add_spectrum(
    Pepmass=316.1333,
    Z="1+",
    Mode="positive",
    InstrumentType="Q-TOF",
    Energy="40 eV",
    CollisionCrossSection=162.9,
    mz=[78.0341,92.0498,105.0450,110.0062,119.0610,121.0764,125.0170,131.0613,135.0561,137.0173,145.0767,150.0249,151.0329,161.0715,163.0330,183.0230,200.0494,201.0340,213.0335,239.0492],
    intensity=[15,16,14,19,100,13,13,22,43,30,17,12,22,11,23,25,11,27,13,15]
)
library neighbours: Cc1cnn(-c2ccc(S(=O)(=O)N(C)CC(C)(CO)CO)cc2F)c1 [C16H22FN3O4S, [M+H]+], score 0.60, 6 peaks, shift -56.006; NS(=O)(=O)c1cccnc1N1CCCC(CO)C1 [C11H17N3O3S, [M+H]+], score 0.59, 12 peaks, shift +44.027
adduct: [M+H]+
formula: C13H21N3O4S
smiles: CC(C)OCC1CN(c2ncccc2S(N)(=O)=O)CCO1
name: 2-{2-[(propan-2-yloxy)methyl]morpholin-4-yl}pyridine-3-sulfonamide
